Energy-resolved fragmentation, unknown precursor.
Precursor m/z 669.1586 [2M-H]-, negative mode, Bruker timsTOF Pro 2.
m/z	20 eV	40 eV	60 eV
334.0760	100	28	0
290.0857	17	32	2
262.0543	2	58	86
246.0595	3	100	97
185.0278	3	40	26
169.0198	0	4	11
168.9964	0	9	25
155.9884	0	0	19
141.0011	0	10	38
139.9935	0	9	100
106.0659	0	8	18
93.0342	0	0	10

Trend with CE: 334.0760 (C16H16NO5S-) dominant early, 139.9935 (C6H4O2S-) dominant late.
{"formula": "C16H17NO5S", "smiles": "CCOc1ccc(S(=O)(=O)Nc2ccc(C)cc2)cc1C(=O)O", "name": "2-ethoxy-5-[(4-methylphenyl)sulfamoyl]benzoic acid"}
